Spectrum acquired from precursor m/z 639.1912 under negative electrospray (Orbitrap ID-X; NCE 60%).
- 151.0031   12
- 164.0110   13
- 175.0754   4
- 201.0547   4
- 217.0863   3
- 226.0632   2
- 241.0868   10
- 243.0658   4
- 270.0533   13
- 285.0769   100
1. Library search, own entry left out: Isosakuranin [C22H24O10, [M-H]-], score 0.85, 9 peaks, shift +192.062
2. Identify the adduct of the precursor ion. [M+HCOO]-
3. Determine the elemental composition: C28H34O14
4. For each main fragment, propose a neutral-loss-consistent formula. 285.0769 C16H13O5-; 270.0533 C15H10O5-; 164.0110 C8H4O4-
5. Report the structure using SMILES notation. COc1ccc(C2CC(=O)c3c(O)cc(OC4OC(CO)C(O)C(O)C4OC4OC(C)C(O)C(O)C4O)cc3O2)cc1
6. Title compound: Poncirin
7. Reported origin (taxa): Citrus maxima, Citrus trifoliata, Citrus reticulata and others
